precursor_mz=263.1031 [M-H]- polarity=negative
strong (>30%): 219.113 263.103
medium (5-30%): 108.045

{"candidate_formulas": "C11H18F2N2OS (-1.6 ppm), C13H16N2O4 (-2.4 ppm), C8H16F4N2O3 (+2.5 ppm), C12H19F2O2P (+4.9 ppm); 9 CHNOPSFCl formulas within 5 ppm", "formula": "C13H16N2O4", "fragments": "219.113 C12H15N2O2-; 108.045 C6H6NO-", "groups": "carboxylic acid; amide; pyridine; piperidine", "smiles": "Cn1ccc(C(=O)N2CCCC(C(=O)O)C2)cc1=O", "instrument": "Orbitrap ID-X", "collision_energy": "20% (normalized)"}
